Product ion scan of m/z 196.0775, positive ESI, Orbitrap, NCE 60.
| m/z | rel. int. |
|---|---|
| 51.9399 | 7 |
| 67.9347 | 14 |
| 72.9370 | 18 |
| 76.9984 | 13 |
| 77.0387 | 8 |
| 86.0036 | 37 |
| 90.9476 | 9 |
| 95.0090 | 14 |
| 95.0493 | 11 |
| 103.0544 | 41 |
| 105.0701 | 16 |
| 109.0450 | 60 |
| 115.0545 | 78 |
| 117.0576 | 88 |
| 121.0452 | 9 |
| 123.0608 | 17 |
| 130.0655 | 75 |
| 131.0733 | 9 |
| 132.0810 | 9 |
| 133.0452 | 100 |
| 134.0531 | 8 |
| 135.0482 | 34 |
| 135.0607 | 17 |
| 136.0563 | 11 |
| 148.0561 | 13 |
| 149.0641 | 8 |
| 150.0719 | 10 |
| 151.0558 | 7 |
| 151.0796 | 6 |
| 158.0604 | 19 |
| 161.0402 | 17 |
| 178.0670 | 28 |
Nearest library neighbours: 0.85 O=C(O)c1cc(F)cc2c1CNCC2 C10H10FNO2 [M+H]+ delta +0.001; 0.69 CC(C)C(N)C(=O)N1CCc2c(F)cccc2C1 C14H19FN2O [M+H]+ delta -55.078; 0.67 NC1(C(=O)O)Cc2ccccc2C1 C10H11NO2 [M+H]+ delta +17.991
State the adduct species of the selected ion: [M+H]+
Monoisotopic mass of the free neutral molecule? 195.0696
Predicted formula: C10H10FNO2
For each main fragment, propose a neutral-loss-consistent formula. 133.0452 C9H6F+, 117.0576 C8H7N+, 115.0545 C9H7+
How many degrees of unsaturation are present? 6
Translate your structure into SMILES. O=C(O)c1ccc(F)c2c1CNCC2
